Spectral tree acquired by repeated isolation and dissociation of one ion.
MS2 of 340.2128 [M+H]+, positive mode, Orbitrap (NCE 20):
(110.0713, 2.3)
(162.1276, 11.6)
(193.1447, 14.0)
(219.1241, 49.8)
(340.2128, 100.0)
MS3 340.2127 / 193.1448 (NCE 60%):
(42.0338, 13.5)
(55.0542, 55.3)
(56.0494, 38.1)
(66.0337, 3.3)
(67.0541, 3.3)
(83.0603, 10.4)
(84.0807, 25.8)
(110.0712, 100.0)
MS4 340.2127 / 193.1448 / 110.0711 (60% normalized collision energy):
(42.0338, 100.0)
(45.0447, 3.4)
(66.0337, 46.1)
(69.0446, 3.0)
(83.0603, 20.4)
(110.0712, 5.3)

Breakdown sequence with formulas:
C19H26N5O+, minus C9H9NO gives C10H17N4+, minus C5H9N gives C5H8N3+
Formula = C19H25N5O
Smiles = Cc1cc(NC2CCN(C(=O)Nc3ccc(C)c(C)c3)CC2)ncn1
